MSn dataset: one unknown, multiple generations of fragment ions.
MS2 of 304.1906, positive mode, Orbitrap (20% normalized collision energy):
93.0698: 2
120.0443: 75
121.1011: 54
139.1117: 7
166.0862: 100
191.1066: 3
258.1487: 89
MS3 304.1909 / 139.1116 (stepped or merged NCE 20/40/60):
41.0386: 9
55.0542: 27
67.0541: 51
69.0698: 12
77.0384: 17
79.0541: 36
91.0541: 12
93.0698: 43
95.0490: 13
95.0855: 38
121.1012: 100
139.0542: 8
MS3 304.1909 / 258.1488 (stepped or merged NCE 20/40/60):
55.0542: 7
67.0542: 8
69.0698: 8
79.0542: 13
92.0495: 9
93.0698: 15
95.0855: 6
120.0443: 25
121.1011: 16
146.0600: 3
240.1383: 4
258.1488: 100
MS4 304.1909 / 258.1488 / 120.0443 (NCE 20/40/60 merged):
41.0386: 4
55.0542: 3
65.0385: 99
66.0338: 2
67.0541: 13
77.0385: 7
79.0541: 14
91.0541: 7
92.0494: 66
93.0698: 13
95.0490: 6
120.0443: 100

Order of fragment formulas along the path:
C18H26NO3+, minus C9H11NO2 gives C9H15O+
C18H26NO3+, minus C2H6O gives C16H20NO2+, minus C9H14O gives C7H6NO+
Question: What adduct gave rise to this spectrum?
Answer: [M+H]+
Question: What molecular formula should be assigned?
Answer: C18H25NO3
Question: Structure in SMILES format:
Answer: CCOC(=O)c1ccccc1NC(=O)CCC1CCCCC1
Question: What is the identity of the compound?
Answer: ethyl 2-(3-cyclohexylpropanoylamino)benzoate
